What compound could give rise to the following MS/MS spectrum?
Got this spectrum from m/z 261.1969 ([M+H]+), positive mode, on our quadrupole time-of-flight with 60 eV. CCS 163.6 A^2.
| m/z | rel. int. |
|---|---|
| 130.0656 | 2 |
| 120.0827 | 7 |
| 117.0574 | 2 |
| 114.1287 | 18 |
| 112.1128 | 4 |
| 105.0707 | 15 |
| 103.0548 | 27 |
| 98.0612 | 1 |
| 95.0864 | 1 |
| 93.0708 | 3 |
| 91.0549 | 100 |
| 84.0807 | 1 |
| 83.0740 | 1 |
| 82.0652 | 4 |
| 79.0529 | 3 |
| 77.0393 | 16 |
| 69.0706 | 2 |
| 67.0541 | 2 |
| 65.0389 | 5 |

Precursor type [M+H]+; M(neutral) = 261.1969 - 1.0073 = 260.1896 Da.
Searched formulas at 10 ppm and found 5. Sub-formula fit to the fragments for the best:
C13H25FN2O2 -1.5 ppm, 19%
C16H24N2O +2.9 ppm, 99%
C14H29O2P -3.4 ppm, 2%
C9H21FN8 +8.8 ppm, 20%
Discriminating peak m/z 98.0612: C16H24N2O explains as C5H8NO+; C9H21FN8 has no candidate.
Formula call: C16H24N2O | +2.9 ppm | RDBE 6
Fragment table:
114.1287 C7H16N+, loss of C9H9NO
105.0707 C8H9+, loss of C8H16N2O
103.0548 C8H7+, loss of C8H18N2O
91.0549 C7H7+, loss of C9H18N2O; benzyl/tropylium
77.0393 C6H5+, loss of C10H20N2O; phenyl
Pretty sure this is NCC(C(=O)N1CCCCCCC1)c1ccccc1 - formula checks out as C16H24N2O.
